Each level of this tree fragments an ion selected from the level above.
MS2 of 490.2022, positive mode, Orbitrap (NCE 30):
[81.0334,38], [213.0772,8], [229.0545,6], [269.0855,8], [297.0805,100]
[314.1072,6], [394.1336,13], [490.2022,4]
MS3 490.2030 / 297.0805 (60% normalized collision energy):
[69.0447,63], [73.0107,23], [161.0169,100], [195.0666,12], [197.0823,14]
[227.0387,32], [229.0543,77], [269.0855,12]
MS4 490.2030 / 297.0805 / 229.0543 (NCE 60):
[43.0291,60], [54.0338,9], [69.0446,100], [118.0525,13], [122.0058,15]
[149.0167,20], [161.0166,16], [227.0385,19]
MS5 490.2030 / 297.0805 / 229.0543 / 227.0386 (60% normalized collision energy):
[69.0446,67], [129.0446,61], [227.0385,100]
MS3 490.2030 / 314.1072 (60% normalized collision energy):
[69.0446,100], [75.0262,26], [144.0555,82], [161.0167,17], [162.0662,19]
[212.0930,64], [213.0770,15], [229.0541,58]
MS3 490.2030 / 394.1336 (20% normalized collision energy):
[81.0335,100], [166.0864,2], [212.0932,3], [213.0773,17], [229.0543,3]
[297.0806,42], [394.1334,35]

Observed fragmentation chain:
C25H28N7O2S+, minus C10H15N3O gives C15H13N4OS+, minus C4H4O gives C11H9N4S+, minus H2 gives C11H7N4S+
C25H28N7O2S+, minus C10H12N2O gives C15H16N5OS+
C25H28N7O2S+, minus C5H8N2 gives C20H20N5O2S+
1. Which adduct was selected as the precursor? [M+H]+
2. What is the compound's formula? C25H27N7O2S
3. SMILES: CCC(Sc1nc2ccccc2c2nc(CCn3nc(C)cc3C)nn12)C(=O)NCc1ccco1
